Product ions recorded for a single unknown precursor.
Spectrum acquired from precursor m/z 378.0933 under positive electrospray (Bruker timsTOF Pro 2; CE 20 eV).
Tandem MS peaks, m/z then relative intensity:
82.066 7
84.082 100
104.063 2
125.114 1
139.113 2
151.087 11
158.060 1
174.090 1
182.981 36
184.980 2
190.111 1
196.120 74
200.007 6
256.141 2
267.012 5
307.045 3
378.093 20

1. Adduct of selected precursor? [M+H]+
2. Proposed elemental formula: C16H20BrN5O
3. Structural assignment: CC(NC(=O)c1cn(C2CCNCC2)nn1)c1ccccc1Br
